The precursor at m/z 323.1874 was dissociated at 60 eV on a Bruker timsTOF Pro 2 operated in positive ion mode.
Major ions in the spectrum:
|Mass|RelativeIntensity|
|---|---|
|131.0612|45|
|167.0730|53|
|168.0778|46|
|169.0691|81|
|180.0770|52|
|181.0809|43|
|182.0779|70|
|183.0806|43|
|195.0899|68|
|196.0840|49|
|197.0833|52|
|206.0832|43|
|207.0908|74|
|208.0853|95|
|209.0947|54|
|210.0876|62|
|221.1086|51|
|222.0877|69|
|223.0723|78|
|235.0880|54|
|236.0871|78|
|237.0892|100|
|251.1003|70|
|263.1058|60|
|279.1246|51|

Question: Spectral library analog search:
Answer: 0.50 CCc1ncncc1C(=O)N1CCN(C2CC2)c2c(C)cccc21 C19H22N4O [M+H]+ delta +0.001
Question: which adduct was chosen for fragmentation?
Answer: [M+H]+
Question: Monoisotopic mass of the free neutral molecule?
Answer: 322.1794
Question: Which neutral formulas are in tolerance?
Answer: C19H22N4O (+2.4 ppm), C18H27ClN2O (-3.3 ppm), C14H28FN2O3P (-6.3 ppm); 25 CHNOPSFCl formulas within 10 ppm
Question: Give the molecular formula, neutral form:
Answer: C19H22N4O
Question: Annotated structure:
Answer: c1ncnc(C(C)C)c1C(=O)N1CCN(C2CC2)c2ccccc21
Question: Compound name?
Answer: 1-cyclopropyl-4-[4-(propan-2-yl)pyrimidine-5-carbonyl]-1,2,3,4-tetrahydroquinoxaline
